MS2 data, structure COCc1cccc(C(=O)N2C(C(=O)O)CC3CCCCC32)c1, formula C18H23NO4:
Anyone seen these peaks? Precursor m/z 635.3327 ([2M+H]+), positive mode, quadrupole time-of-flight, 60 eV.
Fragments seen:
**large, >30%** 149.060
**medium, 5-30%** 124.113
**small, <5%** 89.039,119.049,121.065,272.165
CCS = 249.2
